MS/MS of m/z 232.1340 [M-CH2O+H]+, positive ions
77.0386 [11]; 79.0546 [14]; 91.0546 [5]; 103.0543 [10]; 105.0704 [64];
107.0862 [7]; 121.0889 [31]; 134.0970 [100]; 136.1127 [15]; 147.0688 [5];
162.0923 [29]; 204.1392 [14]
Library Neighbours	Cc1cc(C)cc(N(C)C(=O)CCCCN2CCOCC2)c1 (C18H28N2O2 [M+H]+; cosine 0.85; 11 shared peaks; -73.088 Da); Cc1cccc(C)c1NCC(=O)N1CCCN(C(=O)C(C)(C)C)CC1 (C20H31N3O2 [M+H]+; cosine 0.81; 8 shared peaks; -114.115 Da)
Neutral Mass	261.1365
Formula	C15H19NO3
Fragments	162.0923 C10H12NO+; 136.1127 C9H14N+; 134.0970 C9H12N+; 121.0889 C8H11N+; 79.0546 C6H7+
Smiles	O=C(c1cccc(CO)c1)N1CCOCC1C1CC1
Name	[3-(3-cyclopropylmorpholine-4-carbonyl)phenyl]methanol
Instrument	Bruker timsTOF Pro 2
Collision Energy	40 eV
Ccs	154.6
